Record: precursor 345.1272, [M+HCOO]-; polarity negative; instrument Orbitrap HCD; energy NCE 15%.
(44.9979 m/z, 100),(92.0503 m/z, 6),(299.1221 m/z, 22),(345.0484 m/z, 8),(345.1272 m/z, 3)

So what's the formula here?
C17H20N2OS
MS2 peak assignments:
299.1221 C17H19N2OS-, 92.0503 C6H6N-
Which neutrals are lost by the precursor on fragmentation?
CH2O2 (formic acid from the adduct) to 299.1221
Connectivity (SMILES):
O=C(NCC1(c2cccs2)CCCC1)Nc1ccccc1
